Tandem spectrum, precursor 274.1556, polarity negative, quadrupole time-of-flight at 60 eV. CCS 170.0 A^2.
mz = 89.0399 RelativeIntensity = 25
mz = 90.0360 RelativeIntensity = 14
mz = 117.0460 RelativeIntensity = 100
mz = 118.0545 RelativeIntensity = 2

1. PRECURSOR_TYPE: [M-H]-
2. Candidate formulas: C15H21N3O2 (-1.8 ppm), C10H21F4N3O (+2.9 ppm), C13H20F3N3 (+7.1 ppm); 10 CHNOPSFCl formulas within 10 ppm
3. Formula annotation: C15H21N3O2
4. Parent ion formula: C15H20N3O2-
5. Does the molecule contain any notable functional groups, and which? carboxylic acid, secondary amine, pyridine, pyrazole
6. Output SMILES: CCC(CC)(CNCc1cnn2ccccc12)C(=O)O
7. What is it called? 2-ethyl-2-{[({pyrazolo[1,5-a]pyridin-3-yl}methyl)amino]methyl}butanoic acid
